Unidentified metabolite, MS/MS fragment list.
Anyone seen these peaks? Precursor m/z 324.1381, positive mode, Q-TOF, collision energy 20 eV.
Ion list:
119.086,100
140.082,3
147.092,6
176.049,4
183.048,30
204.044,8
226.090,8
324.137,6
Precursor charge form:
[M+H]+
exact_mass_neutral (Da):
323.1304
Give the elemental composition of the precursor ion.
C15H22N3O3S+
What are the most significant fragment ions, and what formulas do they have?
226.090 C11H16NO2S+, 204.044 C6H10N3O3S+, 183.048 C9H11O2S+, 119.086 C9H11+
Label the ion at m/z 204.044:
C6H10N3O3S+
What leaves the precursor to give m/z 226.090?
C4H6N2O
What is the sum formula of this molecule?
C15H21N3O3S
Degree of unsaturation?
7
Groups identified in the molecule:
sulfonamide; benzene ring
Connectivity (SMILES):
CCc1noc(CN(C)S(=O)(=O)c2c(C)cc(C)cc2C)n1
